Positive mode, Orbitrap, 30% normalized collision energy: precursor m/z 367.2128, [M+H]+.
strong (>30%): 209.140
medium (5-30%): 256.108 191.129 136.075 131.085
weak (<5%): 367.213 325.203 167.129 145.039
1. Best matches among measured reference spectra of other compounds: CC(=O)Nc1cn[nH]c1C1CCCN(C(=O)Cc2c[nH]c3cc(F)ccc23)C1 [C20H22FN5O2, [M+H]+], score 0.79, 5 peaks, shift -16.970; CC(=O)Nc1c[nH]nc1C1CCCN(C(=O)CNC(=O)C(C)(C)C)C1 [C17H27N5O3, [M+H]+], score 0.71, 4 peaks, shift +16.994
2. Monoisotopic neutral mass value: 366.2056
3. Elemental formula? C21H26N4O2
4. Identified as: N-{3-[1-(1,2,3,4-tetrahydronaphthalene-1-carbonyl)piperidin-3-yl]-1H-pyrazol-4-yl}acetamide
5. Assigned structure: CC(=O)Nc1cn[nH]c1C1CCCN(C(=O)C2CCCc3ccccc32)C1
